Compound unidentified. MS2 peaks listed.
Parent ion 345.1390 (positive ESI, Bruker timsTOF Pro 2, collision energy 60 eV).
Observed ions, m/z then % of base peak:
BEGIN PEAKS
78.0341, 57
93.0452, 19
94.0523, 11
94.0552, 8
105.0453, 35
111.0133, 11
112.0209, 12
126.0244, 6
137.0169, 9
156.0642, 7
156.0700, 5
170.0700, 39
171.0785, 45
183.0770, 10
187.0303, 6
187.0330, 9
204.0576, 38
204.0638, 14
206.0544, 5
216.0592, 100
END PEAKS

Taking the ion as [M+H]+, the neutral mass is 345.1390 - 1.0073 = 344.1317 Da.
Got 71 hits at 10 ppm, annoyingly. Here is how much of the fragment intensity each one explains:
C15H25N2O3PS -1.8 ppm, 98%
C17H20N4O2S +3.0 ppm, 97%
C15H22FN2O4P +4.7 ppm, 96%
C19H18F2N2O2 -5.6 ppm, 86%
Candidate C17H20N4O2S preferred (+3.0 ppm, RDBE 10); candidates such as C15H25N2O3PS achieve the same coverage only with more heteroatom kinds.
Consistent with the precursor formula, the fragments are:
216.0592 C11H10N3S+, loss of C6H11NO2
204.0576 C10H10N3S+, loss of C7H11NO2
170.0700 C10H8N3+, loss of C7H13NO2S
112.0209 C5H6NS+, loss of C12H15N3O2
111.0133 C5H5NS+, loss of C12H16N3O2
105.0453 C6H5N2+, loss of C11H16N2O2S
94.0523 C5H6N2+, loss of C12H15N2O2S
93.0452 C5H5N2+, loss of C12H16N2O2S
78.0341 C5H4N+, loss of C12H17N3O2S
Cleavage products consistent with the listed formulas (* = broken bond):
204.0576 *Nc1ccnc(Sc2ccccn2)c1
112.0209 *Sc1ccccn1
111.0133 *Sc1ccccn1
94.0523 *Nc1ccnc(*)c1
These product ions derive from CCC(C)C(=O)NCC(=O)Nc1ccnc(Sc2ccccn2)c1, molecular formula C17H20N4O2S.
